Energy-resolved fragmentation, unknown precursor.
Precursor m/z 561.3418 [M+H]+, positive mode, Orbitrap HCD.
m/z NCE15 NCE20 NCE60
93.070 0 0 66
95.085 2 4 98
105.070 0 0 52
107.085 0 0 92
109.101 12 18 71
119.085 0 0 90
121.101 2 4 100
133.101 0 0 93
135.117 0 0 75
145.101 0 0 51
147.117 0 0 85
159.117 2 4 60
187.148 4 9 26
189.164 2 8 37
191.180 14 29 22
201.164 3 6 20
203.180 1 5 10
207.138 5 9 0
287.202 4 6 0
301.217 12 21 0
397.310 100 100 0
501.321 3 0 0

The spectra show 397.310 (C27H41O2+) as the strongest signal at low energy, with 121.101 (C9H13+) taking its place at high energy.
FRAGMENTS: 397.310 C27H41O2+; 301.217 C20H29O2+; 201.164 C15H21+; 191.180 C14H23+; 189.164 C14H21+; 187.148 C14H19+; 159.117 C12H15+; 147.117 C11H15+
FORMULA: C32H48O8
NP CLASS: Terpenoids > Triterpenoids
SMILES: CC(=O)OC1CC2C3(C)CCC(OC(=O)CC(=O)O)C(C)(C)C3CCC2(C)C2(C)CCC(C3(C)CCC(=O)O3)C12
